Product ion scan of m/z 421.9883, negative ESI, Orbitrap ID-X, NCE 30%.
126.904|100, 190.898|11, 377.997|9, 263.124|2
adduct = [M-H]-
neutral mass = 422.9968
formula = C17H14INO4
diagnostic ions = 126.904 = iodide
smiles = CC(C)c1cc2oc(=O)c(I)c(O)c2c(=O)n1-c1ccccc1
name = 4-hydroxy-3-iodo-7-isopropyl-6-phenyl-2H-pyrano[3,2-c]pyridine-2,5(6H)-dione
